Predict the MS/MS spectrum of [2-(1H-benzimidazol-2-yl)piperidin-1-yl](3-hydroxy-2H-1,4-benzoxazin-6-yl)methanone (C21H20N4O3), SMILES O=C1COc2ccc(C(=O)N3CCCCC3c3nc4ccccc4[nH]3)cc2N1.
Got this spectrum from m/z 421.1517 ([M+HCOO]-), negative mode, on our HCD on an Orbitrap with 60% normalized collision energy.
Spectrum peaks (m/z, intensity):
183.0929=1000 (C12H11N2-), 191.0463=739 (C9H7N2O3-), 148.0405=612 (C8H6NO2-), 41.9983=365 (CNO-), 200.1196=154 (C12H14N3-), 120.0455=151 (C7H6NO-), 167.0616=135 (C11H7N2-), 163.0514=131 (C8H7N2O2-), 375.1472=97 (C21H19N4O3-), 226.0987=56 (C13H12N3O-), 171.0930=44 (C11H11N2-), 131.0616=44 (C8H7N2-), 198.1041=27 (C12H12N3-), 118.0297=27 (C7H4NO-), 130.0534=20 (C8H6N2-)
